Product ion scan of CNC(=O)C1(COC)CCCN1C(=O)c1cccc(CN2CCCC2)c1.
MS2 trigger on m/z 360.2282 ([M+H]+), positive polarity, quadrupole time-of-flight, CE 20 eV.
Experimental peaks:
s (30-100%): 301.191; 329.187; 360.229. m (5-30%): 119.050; 188.108; 328.203.
